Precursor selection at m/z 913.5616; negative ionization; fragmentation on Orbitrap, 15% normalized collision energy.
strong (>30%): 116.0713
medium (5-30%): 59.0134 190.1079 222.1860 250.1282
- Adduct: [M+HCOO]-
- So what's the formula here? C46H80N2O13
- Annotate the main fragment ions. 190.1079 C8H16NO4-; 116.0713 C5H10NO2-; 59.0134 C2H3O2-
- Motif-indicating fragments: 59.0134 = acetate or sugar cross-ring ion
- What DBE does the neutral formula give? 8
- Tentative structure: CCC1OC(=O)CC(O)C(C)C(OC2OC(C)C(O)C(N(C)C)C2O)C(CCN2CC(C)CC(C)C2)CC(C)C(=O)C=CC(C)=CC1COC1OC(C)C(O)C(OC)C1OC
- What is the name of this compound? Tilmicosin
